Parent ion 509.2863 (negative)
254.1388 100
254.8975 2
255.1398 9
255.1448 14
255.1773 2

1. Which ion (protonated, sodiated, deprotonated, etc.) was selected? [2M-H]-
2. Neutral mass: 255.1471
3. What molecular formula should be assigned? C13H21NO4
4. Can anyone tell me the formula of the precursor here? C26H41N2O8-
5. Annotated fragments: 254.1388 C13H20NO4-
6. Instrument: Bruker timsTOF Pro 2
7. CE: 20 eV
8. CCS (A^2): 233.1
